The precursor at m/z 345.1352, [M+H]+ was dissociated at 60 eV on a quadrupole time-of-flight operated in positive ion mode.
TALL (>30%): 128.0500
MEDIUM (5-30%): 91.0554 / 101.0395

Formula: C20H16N4O2
Diagnostic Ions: 91.0554 = benzyl/tropylium
Smiles: O=C(NCc1nc(Cc2ccccc2)no1)c1ccc2ccccc2n1
